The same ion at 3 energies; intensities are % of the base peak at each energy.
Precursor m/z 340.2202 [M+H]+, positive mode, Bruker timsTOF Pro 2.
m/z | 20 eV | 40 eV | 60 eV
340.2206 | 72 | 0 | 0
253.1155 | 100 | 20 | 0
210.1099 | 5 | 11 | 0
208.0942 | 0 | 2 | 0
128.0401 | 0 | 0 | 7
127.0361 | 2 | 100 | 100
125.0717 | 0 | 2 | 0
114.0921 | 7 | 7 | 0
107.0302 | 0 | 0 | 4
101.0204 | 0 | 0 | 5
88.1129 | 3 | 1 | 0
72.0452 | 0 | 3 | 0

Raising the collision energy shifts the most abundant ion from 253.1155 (C13H15F2N2O+) to 127.0361 (C7H5F2+).
What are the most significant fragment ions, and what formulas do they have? 253.1155 C13H15F2N2O+, 210.1099 C12H14F2N+, 127.0361 C7H5F2+
Based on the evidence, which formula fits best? C18H27F2N3O
Suggested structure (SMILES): CCCN(CC)C(=O)NC1CCN(Cc2ccc(F)c(F)c2)CC1
What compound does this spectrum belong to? 1-{1-[(3,4-difluorophenyl)methyl]piperidin-4-yl}-3-ethyl-3-propylurea
